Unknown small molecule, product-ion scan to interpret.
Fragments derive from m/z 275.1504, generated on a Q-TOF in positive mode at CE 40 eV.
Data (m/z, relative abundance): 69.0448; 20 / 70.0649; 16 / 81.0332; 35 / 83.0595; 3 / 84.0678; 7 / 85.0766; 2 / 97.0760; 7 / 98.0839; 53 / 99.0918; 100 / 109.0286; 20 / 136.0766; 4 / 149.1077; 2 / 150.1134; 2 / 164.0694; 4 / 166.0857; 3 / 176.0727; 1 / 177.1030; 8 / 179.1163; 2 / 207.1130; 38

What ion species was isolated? [M+H]+. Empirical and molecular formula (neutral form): C14H18N4O2. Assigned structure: CN1CCN(C(=O)Cc2ccoc2)CC1c1ncc[nH]1.
